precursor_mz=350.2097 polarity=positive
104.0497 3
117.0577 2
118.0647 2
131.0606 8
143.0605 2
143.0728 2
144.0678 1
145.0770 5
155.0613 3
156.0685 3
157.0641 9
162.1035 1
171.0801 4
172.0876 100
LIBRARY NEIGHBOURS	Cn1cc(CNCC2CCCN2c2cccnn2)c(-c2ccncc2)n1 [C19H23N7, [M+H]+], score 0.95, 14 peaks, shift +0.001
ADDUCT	[M+H]+
CANDIDATE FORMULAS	C16H24FN7O (-0.6 ppm), C18H27F4NO (-1.3 ppm), C18H28ClN5 (-2.6 ppm), C19H23N7 (+2.7 ppm); 27 CHNOPSFCl formulas within 10 ppm
FORMULA	C19H23N7
RDBE	12
SMILES	c1(N2CCCC(NCc3cn(C)nc3-c3ccncc3)C2)cccnn1
INSTRUMENT	Bruker timsTOF Pro 2
COLLISION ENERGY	40 eV
CCS	178.7
